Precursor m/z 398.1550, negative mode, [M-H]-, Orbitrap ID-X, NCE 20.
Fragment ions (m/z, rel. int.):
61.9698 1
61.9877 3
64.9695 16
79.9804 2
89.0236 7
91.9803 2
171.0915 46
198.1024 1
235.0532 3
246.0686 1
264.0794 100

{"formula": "C21H25N3O3S", "smiles": "COc1ccc(CCS(=O)(=O)NCCc2ccc(-c3ccnn3C)cc2)cc1", "name": "2-(4-methoxyphenyl)-N-{2-[4-(1-methyl-1H-pyrazol-5-yl)phenyl]ethyl}ethane-1-sulfonamide"}
